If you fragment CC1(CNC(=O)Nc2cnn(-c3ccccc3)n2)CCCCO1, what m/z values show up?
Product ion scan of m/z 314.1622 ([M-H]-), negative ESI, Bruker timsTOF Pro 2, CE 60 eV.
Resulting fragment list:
Strong (>30%):
132.0560, 131.0481, 77.0404 [C6H5-], 117.0452 [C7H5N2-]
Medium (5-30%):
102.0346 [C7H4N-], 104.0511 [C7H6N-], 158.0342
Weak (<5%):
90.0346 [C6H4N-]
CCS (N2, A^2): 183.8
